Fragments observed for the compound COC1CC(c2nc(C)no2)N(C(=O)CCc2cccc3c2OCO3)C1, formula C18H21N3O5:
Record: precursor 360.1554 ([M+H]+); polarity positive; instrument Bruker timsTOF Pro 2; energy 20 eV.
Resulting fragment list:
+++ (> 30 %):
100.0762 [C5H10NO+]	184.1089 [C8H14N3O2+]	360.1565 [C18H22N3O5+]
++ (5–30 %):
135.0448 [C8H7O2+]	149.0607 [C9H9O2+]	177.0554 [C10H9O3+]
+ (≤ 5 %):
68.0506 [C4H6N+]	276.1242 [C15H18NO4+]
CCS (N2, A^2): 173.9
